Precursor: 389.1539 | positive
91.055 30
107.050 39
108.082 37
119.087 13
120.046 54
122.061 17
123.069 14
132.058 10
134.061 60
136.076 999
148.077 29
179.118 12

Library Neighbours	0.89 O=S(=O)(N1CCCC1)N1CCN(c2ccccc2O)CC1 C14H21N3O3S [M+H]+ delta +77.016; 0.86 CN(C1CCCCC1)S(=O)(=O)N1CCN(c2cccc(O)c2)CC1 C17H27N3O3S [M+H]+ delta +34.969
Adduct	[M+H]+
Neutral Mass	388.1457
Candidate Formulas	C19H22FN4O2P (+0.5 ppm), C22H26Cl2N2 (-1.8 ppm), C18H18F2N6O2 (+1.8 ppm), C20H24N2O4S (+2.4 ppm); 126 CHNOPSFCl formulas within 10 ppm
Formula	C20H24N2O4S
Fragments	136.076 C8H10NO+, 134.061 C8H8NO+, 120.046 C7H6NO+
Diagnostic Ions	91.055 = benzyl/tropylium
Smiles	c1cc2c(c(S(=O)(=O)N3CCN(c4ccccc4O)CC3)c1)OC(C)(C)C2
Instrument	Bruker timsTOF Pro 2
Collision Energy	60 eV
Ccs	193.1
